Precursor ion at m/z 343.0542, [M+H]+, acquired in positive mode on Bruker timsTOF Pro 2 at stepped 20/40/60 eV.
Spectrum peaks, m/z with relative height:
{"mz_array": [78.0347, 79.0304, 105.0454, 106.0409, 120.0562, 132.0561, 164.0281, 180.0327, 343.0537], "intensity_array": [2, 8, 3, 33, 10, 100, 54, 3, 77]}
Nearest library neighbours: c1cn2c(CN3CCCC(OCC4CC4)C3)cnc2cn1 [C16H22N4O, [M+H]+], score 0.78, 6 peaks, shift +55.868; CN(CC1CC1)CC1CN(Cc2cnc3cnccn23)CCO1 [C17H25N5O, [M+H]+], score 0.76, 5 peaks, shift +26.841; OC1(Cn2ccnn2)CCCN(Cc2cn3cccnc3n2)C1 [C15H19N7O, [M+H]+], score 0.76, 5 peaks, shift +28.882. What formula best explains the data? C15H11ClN6S. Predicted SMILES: Clc1ccc(-c2nnc(SCc3cn4cccnc4n3)[nH]2)cc1.
